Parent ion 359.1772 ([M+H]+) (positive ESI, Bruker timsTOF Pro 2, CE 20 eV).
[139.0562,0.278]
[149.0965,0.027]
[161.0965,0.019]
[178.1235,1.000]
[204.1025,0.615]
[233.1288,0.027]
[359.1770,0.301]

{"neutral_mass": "358.1693", "candidate_formulas": "C13H23FN8OS (-0.1 ppm), C20H23FN2O3 (+1.8 ppm), C10H27ClN8O2S (+9.2 ppm); 67 CHNOPSFCl formulas within 10 ppm", "formula": "C20H23FN2O3", "fragments": "139.0562 C8H8FO+", "smiles": "COc1ccc2c(c1)CCN(C(=O)NCc1ccc(OC)c(F)c1)CC2"}
